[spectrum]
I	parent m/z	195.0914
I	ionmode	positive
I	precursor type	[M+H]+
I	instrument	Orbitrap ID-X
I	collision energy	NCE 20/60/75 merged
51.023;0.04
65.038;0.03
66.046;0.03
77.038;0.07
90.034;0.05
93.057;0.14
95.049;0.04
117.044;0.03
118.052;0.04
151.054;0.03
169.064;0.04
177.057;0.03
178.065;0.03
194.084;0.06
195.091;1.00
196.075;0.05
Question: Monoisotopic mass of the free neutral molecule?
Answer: 194.0844
Question: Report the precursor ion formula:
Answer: C13H11N2+
Question: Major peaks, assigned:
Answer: 194.084 C13H10N2+; 178.065 C13H8N+; 77.038 C6H5+
Question: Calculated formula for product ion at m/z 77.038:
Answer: C6H5+
Question: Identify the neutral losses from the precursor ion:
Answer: H3N (ammonia) to 178.065
Question: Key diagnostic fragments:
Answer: 77.038 = phenyl
Question: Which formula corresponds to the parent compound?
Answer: C13H10N2
Question: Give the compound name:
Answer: aminacrine
Question: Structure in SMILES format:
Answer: n1c2ccccc2c(N)c2ccccc12
